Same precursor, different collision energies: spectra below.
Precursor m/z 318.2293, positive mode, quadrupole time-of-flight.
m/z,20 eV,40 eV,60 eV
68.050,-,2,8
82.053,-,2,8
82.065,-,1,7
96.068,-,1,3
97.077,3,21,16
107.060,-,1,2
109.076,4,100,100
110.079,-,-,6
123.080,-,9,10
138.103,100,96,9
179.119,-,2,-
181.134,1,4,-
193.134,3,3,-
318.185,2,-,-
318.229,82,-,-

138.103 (C7H12N3+) rules the low-energy spectrum, and 109.076 (C6H9N2+) rules the high-energy one.
Q: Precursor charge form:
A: [M+H]+
Q: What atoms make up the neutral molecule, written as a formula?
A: C17H27N5O
Q: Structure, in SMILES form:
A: C(CNCC1CCCOC1c1ccnn1CC)c1cn(C)cn1
